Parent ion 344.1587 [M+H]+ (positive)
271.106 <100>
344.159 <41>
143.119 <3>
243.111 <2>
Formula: C16H20F3N3O2
Fragments: 271.106 C13H14F3N2O+; 143.119 C7H15N2O+
Groups: amide; lactam; tertiary amine; benzene ring; trifluoromethyl
Name: N-methyl-3-[methyl({2-oxo-1-[4-(trifluoromethyl)phenyl]pyrrolidin-3-yl})amino]propanamide
Smiles: CNC(=O)CCN(C)C1CCN(c2ccc(C(F)(F)F)cc2)C1=O
Instrument: Bruker timsTOF Pro 2
Collision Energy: 20 eV
Ccs: 182.1
